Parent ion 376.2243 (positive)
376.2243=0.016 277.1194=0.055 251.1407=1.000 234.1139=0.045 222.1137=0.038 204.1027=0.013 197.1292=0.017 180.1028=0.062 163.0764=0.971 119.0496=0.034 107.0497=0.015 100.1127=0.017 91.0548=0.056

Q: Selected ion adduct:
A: [M+H]+
Q: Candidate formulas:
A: C10H30FN9O3S (-1.6 ppm), C12H31ClFN7O3 (+2.5 ppm), C20H29N3O4 (+3.2 ppm), C15H29F4N3O3 (+6.7 ppm); 40 CHNOPSFCl formulas within 10 ppm
Q: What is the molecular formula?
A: C20H29N3O4
Q: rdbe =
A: 8
Q: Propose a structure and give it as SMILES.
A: O=C(CCNC(=O)NC1CCCCC1)NCCc1ccc2c(c1)OCCO2
Q: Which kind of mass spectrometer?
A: Bruker timsTOF Pro 2
Q: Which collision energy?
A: 20/40/60 eV combined
Q: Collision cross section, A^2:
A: 195.8
